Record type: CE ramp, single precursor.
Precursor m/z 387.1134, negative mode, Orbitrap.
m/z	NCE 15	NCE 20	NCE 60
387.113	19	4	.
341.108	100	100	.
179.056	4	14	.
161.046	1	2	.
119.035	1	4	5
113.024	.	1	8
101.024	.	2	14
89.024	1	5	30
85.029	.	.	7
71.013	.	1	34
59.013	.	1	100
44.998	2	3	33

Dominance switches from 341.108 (C12H21O11-) to 59.013 (C2H3O2-) across the collision energy range.
adduct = [M+HCOO]-
formula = C12H22O11
name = trehalose
smiles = OCC1OC(OC2OC(CO)C(O)C(O)C2O)C(O)C(O)C1O
